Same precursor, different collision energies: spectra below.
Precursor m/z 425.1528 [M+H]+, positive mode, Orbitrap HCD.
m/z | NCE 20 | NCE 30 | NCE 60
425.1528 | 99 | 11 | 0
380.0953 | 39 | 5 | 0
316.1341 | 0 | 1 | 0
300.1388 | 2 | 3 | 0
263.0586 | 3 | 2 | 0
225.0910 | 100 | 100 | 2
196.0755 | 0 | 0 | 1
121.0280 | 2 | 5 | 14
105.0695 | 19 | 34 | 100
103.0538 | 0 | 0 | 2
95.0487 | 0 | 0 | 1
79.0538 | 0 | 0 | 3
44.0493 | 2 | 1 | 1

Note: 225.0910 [C15H13O2+] is the top peak at low CE, replaced by 105.0695 [C8H9+] once the energy is high.
Q: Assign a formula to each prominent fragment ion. 380.0953 C21H18NO4S+, 225.0910 C15H13O2+, 121.0280 C7H5O2+, 105.0695 C8H9+. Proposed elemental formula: C23H24N2O4S. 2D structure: CN(C)S(=O)(=O)c1ccc(NC(=O)c2ccc(OCCc3ccccc3)cc2)cc1.
